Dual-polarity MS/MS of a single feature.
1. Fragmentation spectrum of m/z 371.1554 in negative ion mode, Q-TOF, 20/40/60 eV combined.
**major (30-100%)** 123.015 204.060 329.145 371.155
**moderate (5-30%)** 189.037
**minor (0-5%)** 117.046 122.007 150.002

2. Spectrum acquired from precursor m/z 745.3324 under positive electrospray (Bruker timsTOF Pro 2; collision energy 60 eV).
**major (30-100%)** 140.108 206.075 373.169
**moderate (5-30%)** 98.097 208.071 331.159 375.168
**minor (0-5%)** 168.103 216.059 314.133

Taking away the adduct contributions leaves 372.1627 from 371.1554 as [M-H]-; 372.1626 from 745.3324 as [2M+H]+.
FORMULA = C19H24N4O2S
FRAGMENTS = from the [2M+H]+ precursor, 373.169 C19H25N4O2S+, 331.159 C17H23N4OS+, 206.075 C10H12N3S+, 140.108 C8H14NO+, 98.097 C6H12N+
SMILES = CC(=O)NC1(C(=O)Nc2ccc(Sc3nccn3C)cc2)CCCCC1
